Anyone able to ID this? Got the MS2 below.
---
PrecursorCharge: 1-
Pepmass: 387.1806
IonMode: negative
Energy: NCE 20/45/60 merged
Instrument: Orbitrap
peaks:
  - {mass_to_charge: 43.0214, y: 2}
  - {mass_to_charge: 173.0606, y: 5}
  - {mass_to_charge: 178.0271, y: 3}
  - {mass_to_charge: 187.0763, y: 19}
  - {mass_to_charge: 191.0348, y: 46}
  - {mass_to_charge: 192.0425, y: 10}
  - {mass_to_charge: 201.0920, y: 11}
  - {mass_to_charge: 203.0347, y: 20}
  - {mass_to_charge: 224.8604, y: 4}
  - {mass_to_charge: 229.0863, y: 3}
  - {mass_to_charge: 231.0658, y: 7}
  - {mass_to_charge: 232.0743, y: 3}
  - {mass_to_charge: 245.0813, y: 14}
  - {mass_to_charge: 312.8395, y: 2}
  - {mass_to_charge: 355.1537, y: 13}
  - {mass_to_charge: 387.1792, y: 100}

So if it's [M-H]-, the molecule itself is 387.1806 + 1.0073 = 388.1879 Da.
5 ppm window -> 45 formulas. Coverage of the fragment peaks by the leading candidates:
C20H30F2O3S -1.3 ppm, 94%
C14H31F2N4O2PS +1.4 ppm, 94%
C22H28O6 -1.8 ppm, 94%
C10H26ClFN10O3 +4.3 ppm, 85%
Rather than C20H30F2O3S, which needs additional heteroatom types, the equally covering C22H28O6 is selected (-1.8 ppm, RDBE 9).
Product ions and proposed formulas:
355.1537 C21H23O5-, loss of methanol (CH4O)
245.0813 C14H13O4-, loss of C8H14O2
231.0658 C13H11O4-, loss of C9H16O2
201.0920 C13H13O2-, loss of C9H14O4
192.0425 C10H8O4-, loss of C12H19O2
191.0348 C10H7O4-, loss of C12H20O2
187.0763 C12H11O2-, loss of C10H16O4
Portions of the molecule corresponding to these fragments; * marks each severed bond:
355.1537 *c1c(C)c2c(c(O)c1CC=C(C)CCC=C(C)CCC(=O)O)C(=O)OC2
245.0813 *C(C)=CCc1c(O)c2c(c(C)c1OC)COC2=O
192.0425 *c1c(O)c2c(c(C)c1OC)COC2=O
191.0348 *c1c(O)c2c(c(C)c1OC)COC2=O
Ontology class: Lipids and lipid-like molecules > Prenol lipids > Terpene lactones
Answer: Mycophenolic acid IV; C22H28O6; O1Cc2c(C)c(OC)c(CC=C(C)CCC=C(C)CCC(=O)O)c(O)c2C1=O
